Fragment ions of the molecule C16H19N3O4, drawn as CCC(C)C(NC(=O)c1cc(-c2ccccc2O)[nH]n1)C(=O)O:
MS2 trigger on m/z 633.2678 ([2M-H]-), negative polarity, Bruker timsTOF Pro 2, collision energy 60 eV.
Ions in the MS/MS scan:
mz,intensity,formula
272.1400,999,C15H18N3O2-
118.0301,748,
316.1299,355,C16H18N3O4-
159.0561,184,C9H7N2O-
202.0615,60,C10H8N3O2-
298.1201,29,C16H16N3O3-
254.1286,22,C15H16N3O-
